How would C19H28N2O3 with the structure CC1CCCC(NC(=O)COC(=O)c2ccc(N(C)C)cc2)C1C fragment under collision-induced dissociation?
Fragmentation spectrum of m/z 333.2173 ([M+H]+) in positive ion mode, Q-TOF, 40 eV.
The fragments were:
|m/z (Th)|Int.|ion|
|---:|---:|---:|
|120.0814|2|C8H10N+|
|134.0604|53|C8H8NO+|
|148.0763|37|C9H10NO+|
|151.0635|31|C8H9NO2+|
|166.0869|100|C9H12NO2+|
|192.0657|2|C10H10NO3+|
|208.0850|6|C10H12N2O3+|
|333.2167|5|C19H29N2O3+|
CCS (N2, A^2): 200.5
